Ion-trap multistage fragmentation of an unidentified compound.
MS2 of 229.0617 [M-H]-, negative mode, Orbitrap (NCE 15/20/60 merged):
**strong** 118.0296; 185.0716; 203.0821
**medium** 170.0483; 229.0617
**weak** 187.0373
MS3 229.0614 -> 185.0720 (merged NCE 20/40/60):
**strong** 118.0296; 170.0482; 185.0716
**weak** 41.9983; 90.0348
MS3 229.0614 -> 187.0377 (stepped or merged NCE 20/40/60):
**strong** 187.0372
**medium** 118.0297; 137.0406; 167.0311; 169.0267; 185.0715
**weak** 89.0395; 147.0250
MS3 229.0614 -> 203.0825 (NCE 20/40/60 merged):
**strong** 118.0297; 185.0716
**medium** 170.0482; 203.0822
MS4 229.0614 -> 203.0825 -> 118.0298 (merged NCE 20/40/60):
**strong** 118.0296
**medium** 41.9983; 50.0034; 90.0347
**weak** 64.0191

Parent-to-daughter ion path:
C12H9N2O3- -(CO2)-> C11H9N2O-
Q: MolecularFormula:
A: C12H10N2O3
Q: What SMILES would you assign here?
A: OC(=O)c1cnc(-c2ccccc2OC)nc1
